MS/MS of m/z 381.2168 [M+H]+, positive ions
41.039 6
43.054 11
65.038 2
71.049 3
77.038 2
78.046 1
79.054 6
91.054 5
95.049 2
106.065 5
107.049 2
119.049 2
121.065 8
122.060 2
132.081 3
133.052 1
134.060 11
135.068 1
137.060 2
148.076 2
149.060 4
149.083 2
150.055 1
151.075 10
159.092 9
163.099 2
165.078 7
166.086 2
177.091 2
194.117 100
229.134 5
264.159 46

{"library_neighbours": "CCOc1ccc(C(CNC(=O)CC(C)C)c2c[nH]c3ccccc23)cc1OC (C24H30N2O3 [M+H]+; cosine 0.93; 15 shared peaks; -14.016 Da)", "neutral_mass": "380.2100", "candidate_formulas": "C19H32F3O2P (+0.8 ppm), C23H28N2O3 (-1.2 ppm), C20H29FN2O4 (-4.2 ppm), C17H33ClN2O5 (+4.5 ppm); 26 CHNOPSFCl formulas within 5 ppm", "formula": "C23H28N2O3", "smiles": "c1ccc2c(C(CNC(=O)C(C)C)c3ccc(OCC)c(OC)c3)c[nH]c2c1", "instrument": "Orbitrap ID-X, MSn scans merged into one pseudo-MS2", "collision_energy": "stepped or merged NCE 15/20/40/60"}
